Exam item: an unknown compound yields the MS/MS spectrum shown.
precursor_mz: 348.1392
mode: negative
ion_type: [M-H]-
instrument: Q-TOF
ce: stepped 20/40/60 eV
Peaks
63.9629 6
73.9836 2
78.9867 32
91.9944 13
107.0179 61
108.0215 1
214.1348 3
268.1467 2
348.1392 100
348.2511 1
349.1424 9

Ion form [M-H]-; neutral M computed as 348.1392 + 1.0073 = 349.1465.
Only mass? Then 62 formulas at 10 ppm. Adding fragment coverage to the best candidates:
C17H23N3O3S +1.3 ppm, 93%
C15H28NO4PS -3.4 ppm, 93%
C16H28ClNO3S -3.9 ppm, 93%
C11H24N7O2PS +4.3 ppm, 93%
Tie-break: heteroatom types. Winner C17H23N3O3S (+1.3 ppm, RDBE 8); runner-up C15H28NO4PS needs more element kinds.
Given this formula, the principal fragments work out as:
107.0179 C3H7O2S-, loss of C14H15N3O
78.9867 CH3O2S-, loss of C16H19N3O
63.9629 O2S-, loss of C17H22N3O
Fragment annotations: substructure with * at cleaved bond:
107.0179 *C(C)S(C)(=O)=O
78.9867 *S(C)(=O)=O
Our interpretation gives N-(3-tert-butyl-1-phenyl-1H-pyrazol-5-yl)-2-methanesulfonylpropanamide (C17H23N3O3S): CC(C(=O)Nc1cc(C(C)(C)C)nn1-c1ccccc1)S(C)(=O)=O
